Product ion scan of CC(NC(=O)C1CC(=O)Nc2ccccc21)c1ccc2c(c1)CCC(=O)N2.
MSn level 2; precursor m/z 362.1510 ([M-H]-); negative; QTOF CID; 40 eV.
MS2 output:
144.0444 18
146.0612 100
172.0768 13
